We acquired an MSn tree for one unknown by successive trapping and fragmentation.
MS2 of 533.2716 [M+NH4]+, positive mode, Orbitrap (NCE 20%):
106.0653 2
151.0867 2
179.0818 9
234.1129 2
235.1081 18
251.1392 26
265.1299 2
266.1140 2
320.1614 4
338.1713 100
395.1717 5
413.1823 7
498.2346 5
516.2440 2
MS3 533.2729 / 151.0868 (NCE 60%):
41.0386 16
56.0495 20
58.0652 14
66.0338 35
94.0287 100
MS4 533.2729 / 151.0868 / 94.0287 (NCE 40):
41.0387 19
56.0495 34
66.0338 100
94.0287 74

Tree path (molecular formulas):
C25H37N6O7+, minus C17H26N4O6 gives C8H11N2O+, minus C3H7N gives C5H4NO+
Formula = C25H33N5O7
Class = Hybrid peptides
Smiles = CCC(NC(=O)CC(NC(=O)C(CO)NC(=O)C(CC)NC(=O)c1ccc[nH]1)c1ccccc1)C(=O)O
Name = Asterinin D
